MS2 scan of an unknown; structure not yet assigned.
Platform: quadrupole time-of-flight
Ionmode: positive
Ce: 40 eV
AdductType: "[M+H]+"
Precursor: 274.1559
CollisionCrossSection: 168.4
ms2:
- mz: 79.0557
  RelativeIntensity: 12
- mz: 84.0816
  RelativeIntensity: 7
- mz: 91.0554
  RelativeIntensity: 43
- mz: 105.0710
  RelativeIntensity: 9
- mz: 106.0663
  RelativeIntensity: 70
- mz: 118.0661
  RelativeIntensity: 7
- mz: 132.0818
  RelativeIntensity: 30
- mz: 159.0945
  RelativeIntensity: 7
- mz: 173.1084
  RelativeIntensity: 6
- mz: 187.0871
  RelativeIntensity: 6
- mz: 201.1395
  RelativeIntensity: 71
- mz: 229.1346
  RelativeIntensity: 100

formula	C15H19N3O2
groups	amide; lactam; primary amine; benzene ring; piperazine
smiles	C(=O)(C(N)c1ccccc1)N1CCN(C2CC2)C(=O)C1
